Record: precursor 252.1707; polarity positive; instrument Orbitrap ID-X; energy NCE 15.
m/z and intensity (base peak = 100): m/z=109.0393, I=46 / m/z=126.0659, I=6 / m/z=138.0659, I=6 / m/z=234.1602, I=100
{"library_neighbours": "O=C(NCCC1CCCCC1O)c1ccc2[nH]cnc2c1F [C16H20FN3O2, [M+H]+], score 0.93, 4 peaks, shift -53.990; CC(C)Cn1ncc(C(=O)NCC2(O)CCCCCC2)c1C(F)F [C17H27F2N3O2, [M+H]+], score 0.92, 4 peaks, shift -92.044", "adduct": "[M+H]+", "neutral_mass": "251.1634", "formula": "C13H21N3O2", "fragments": "234.1602 C13H20N3O+, 138.0659 C6H8N3O+, 126.0659 C5H8N3O+, 109.0393 C5H5N2O+", "smiles": "Cn1cc(C(=O)NCC2(O)CCCCCC2)cn1"}
